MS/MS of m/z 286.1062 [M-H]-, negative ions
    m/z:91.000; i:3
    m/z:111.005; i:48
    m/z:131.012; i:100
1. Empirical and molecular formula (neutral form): C14H16F3NO2
2. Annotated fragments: 131.012 C6H2F3-; 111.005 C6HF2-
3. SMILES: C1CCC(C(O)CNC(=O)c2cc(F)c(F)c(F)c2)C1
4. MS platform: Bruker timsTOF Pro 2
5. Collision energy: 40 eV
6. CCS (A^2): 163.1
